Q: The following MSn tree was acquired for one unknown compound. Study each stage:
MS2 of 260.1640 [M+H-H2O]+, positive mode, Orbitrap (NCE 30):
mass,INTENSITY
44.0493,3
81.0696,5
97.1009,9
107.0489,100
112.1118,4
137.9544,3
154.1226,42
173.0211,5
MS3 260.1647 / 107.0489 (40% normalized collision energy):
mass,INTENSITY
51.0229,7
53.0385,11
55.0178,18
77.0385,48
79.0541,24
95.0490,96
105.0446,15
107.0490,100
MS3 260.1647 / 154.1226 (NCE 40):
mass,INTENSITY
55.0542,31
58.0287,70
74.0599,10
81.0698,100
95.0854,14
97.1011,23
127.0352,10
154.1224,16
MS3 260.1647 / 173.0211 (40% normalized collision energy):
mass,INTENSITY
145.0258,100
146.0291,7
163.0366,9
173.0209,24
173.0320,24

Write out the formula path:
C16H22NO2+, minus C9H15NO gives C7H7O+
C16H22NO2+, minus C7H6O gives C9H16NO+
{"formula": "C16H23NO3", "smiles": "CN(Cc1ccc(O)cc1)C(=O)CC1(O)CCCCC1"}
